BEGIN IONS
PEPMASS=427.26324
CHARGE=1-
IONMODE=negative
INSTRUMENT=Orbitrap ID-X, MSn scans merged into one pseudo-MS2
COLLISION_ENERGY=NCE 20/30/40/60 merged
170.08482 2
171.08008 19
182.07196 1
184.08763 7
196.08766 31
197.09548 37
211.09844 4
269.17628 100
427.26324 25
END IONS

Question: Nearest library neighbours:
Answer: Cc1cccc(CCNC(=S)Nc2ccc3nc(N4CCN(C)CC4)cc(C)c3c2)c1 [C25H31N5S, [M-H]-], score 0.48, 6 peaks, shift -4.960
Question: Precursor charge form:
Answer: [M-H]-
Question: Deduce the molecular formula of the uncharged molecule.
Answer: C23H36N6S
Question: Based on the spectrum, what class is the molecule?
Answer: Diazinanes / Piperazines
Question: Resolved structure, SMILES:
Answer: CCN(CC)CCNC(=S)Nc1ccc2nc(N3CCN(CC)CC3)cc(C)c2c1
Question: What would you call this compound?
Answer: D-I03
